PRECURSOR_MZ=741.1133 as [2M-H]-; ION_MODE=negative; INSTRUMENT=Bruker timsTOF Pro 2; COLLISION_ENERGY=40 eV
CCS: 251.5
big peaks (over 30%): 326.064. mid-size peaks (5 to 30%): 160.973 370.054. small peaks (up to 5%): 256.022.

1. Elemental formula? C14H17N3O5S2
2. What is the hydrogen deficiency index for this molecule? 8
3. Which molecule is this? 5-methyl-4-{[5-methyl-1-(oxolan-3-yl)-1H-pyrazol-4-yl]sulfamoyl}thiophene-2-carboxylic acid
4. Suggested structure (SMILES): Cc1sc(C(=O)O)cc1S(=O)(=O)Nc1cnn(C2CCOC2)c1C
